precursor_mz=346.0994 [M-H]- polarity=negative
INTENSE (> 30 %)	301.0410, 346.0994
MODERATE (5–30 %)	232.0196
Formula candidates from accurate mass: C12H18FN5O4S (+0.9 ppm), C14H22ClN3O3S (-1.0 ppm), C11H16F2N7O2P (-1.3 ppm), C15H14F5N3O (+2.8 ppm), C14H20Cl2FN5 (-3.8 ppm); 79 CHNOPSFCl formulas within 10 ppm
Which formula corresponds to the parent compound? C14H22ClN3O3S
Precursor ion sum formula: C14H21ClN3O3S-
What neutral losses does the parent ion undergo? C2H7N (dimethylamine or ethylamine) to 301.0410
What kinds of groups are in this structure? sulfonamide, urea, benzene ring, aryl chloride
What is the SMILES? CC(C)c1ccc(Cl)c(S(=O)(=O)NCCNC(=O)N(C)C)c1
Which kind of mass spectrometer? Bruker timsTOF Pro 2
CE: 20 eV
CCS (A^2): 197.8
